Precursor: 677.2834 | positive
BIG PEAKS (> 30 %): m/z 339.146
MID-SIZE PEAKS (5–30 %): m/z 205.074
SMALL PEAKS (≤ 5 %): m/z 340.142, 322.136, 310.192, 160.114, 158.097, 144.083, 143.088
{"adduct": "[2M+H]+", "neutral_mass": "338.1379", "formula": "C18H18N4O3", "precursor_ion": "C36H37N8O6+", "smiles": "n1[nH]c(=O)n2cccc(C(=O)N3CCOC(C)(c4ccccc4)C3)c12", "name": "8-(2-methyl-2-phenylmorpholine-4-carbonyl)-2H,3H-[1,2,4]triazolo[4,3-a]pyridin-3-one", "instrument": "Bruker timsTOF Pro 2", "collision_energy": "40 eV", "ccs": "239.7"}
